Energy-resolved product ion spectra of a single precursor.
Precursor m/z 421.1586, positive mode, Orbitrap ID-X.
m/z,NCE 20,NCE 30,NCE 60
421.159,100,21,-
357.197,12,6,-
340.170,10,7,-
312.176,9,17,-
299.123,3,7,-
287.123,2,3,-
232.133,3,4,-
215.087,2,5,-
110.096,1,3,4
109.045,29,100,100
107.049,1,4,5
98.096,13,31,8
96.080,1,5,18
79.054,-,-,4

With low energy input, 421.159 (C21H26FN2O4S+) is the prominent product ion; with high energy input, 109.045 (C7H6F+) is.
Selected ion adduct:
[M+H]+
Note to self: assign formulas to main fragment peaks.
109.045 C7H6F+; 98.096 C6H12N+; 96.080 C6H10N+
Anyone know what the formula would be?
C21H25FN2O4S
Output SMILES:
O=C(COc1ccccc1)N1CCC(CNS(=O)(=O)Cc2cccc(F)c2)CC1
